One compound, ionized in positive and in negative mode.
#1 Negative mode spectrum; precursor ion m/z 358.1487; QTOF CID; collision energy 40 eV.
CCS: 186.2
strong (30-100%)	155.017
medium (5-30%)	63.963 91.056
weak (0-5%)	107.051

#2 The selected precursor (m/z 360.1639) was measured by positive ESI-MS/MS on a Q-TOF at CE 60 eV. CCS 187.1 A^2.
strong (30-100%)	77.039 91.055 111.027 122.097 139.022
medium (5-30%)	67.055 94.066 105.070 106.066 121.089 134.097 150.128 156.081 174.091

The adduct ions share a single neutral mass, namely 359.1560 from 358.1487 as [M-H]-, 359.1566 from 360.1639 as [M+H]+.
- Formula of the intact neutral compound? C20H25NO3S
- What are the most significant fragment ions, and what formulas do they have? from the [M-H]- precursor, 155.017 C7H7O2S-; 91.056 C7H7-; 63.963 O2S-
- Translate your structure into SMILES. CCc1cccc(CC)c1NC(=O)CCS(=O)(=O)c1ccc(C)cc1
